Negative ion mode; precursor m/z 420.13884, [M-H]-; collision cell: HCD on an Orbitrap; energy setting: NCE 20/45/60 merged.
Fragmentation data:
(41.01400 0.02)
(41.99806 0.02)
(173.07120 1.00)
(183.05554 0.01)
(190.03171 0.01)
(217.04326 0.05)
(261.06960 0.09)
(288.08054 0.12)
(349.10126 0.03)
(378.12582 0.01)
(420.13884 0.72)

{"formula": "C23H23N3O3S", "smiles": "CCN1C(=O)COc2ccc(-c3nc(NC(=O)CCc4ccccc4)sc3C)cc21"}
